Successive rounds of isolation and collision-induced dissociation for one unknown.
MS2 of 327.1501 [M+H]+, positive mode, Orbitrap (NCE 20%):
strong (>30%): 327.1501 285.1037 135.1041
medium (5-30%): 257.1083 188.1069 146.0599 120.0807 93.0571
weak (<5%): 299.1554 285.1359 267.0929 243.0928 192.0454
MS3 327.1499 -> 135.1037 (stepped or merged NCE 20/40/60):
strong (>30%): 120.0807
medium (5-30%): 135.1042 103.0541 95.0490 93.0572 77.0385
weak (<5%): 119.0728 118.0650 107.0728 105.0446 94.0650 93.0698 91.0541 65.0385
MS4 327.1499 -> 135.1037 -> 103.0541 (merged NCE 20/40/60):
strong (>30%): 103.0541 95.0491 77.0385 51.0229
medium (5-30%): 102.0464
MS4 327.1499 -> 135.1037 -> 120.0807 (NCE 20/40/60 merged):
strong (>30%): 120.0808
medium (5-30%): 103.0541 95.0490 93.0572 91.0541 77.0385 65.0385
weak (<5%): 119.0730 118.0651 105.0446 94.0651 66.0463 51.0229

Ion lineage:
C19H20FN2O2+ -(C10H7FNO2)-> C9H13N+ -(CH6N)-> C8H7+
C19H20FN2O2+ -(C10H7FNO2)-> C9H13N+ -(CH3)-> C8H10N+
{"formula": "C19H19FN2O2", "smiles": "N(c1ccc(C(C)C)cc1)C1CC(=O)N(c2ccc(F)cc2)C1=O", "name": "1-(4-fluorophenyl)-3-(4-isopropylanilino)-2,5-pyrrolidinedione"}
